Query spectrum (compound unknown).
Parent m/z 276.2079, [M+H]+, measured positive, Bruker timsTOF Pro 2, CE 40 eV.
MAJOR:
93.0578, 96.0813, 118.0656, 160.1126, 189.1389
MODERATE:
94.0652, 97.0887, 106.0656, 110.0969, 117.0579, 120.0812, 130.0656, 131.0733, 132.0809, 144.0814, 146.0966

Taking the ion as [M+H]+, the neutral mass is 276.2079 - 1.0073 = 275.2006 Da.
6 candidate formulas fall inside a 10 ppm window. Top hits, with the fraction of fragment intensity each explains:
C13H26FN3O2 -1.0 ppm, 15%
C16H25N3O +3.1 ppm, 100%
C9H22FN9 +8.7 ppm, 77%
Formula C16H25N3O matches the most product ion signal (+3.1 ppm, 6 rings plus double bonds).
Can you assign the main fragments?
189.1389 C12H17N2+, loss of C4H9NO
160.1126 C11H14N+, loss of C5H12N2O
146.0966 C10H12N+, loss of C6H14N2O
131.0733 C9H9N+, loss of C7H17N2O
118.0656 C8H8N+, loss of C8H18N2O
110.0969 C7H12N+, loss of C9H14N2O
106.0656 C7H8N+, loss of C9H18N2O
96.0813 C6H10N+, loss of C10H16N2O
93.0578 C6H7N+, loss of C10H19N2O
Assign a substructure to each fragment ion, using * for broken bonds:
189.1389 *CN1CCCC1CCc1ccccn1
160.1126 *CCCC(*)CCc1ccccn1
146.0966 *CCC(*)CCc1ccccn1
131.0733 *CC(*)CCc1ccccn1
Our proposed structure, c1cccnc1CCC1CCCN1CC(=O)NCCC, matches the formula C16H25N3O.
